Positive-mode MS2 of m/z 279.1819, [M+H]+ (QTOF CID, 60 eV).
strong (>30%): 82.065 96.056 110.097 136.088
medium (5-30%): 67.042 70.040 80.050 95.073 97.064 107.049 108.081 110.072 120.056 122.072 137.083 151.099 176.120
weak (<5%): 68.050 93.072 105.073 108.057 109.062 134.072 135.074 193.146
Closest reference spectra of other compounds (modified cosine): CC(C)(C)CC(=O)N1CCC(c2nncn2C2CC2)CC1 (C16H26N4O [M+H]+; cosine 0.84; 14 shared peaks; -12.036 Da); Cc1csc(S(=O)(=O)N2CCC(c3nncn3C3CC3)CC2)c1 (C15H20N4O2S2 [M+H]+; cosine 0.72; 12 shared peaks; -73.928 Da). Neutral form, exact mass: 278.1743. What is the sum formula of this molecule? C14H22N4O2. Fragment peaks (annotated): 151.099 C7H11N4+; 136.088 C7H10N3+; 110.097 C7H12N+; 96.056 C4H6N3+; 82.065 C5H8N+. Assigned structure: O(C)C(C)C(=O)N1CCC(c2nncn2C2CC2)CC1. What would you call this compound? 1-[4-(4-cyclopropyl-4H-1,2,4-triazol-3-yl)piperidin-1-yl]-2-methoxypropan-1-one.
